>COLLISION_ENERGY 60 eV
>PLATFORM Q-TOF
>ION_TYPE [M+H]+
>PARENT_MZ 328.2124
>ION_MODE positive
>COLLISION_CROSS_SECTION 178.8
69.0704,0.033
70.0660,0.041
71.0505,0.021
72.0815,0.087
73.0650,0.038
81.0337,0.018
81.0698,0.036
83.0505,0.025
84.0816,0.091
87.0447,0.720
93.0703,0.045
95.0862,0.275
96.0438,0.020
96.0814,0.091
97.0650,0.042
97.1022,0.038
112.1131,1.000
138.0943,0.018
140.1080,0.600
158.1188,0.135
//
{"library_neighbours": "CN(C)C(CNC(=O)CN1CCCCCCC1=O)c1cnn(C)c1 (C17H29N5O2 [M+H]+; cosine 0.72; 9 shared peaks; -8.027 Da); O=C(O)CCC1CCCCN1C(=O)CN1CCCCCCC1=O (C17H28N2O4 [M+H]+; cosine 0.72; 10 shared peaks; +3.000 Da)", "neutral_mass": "327.2046", "formula": "C17H29NO5", "fragments": "158.1188 C8H16NO2+, 140.1080 C8H14NO+, 112.1131 C7H14N+, 96.0814 C6H10N+, 95.0862 C7H11+, 87.0447 C4H7O2+, 84.0816 C5H10N+, 72.0815 C4H10N+", "smiles": "CC1CCC(C(=O)OC(C)(C)C)C(C)N1C(=O)C1COCCO1", "name": "rac-tert-butyl (2R,3R,6S)-1-(1,4-dioxane-2-carbonyl)-2,6-dimethylpiperidine-3-carboxylate"}
